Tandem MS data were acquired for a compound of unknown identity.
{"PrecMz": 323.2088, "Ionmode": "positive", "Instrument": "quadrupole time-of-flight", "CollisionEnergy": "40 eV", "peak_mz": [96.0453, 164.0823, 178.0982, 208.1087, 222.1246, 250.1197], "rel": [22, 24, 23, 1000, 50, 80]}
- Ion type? [M+H]+
- Neutral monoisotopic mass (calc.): 322.2005
- Identify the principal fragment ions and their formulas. 250.1197 C12H16N3O3+, 222.1246 C11H16N3O2+, 208.1087 C10H14N3O2+
- Calculated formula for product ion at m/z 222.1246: C11H16N3O2+
- Empirical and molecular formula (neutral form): C16H26N4O3
- how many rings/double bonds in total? 6
- Structural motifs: amide; morpholine; pyrimidine
- Can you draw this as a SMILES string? Cc1nc(N2CCOCC2)[nH]c(=O)c1CCC(=O)NCC(C)C
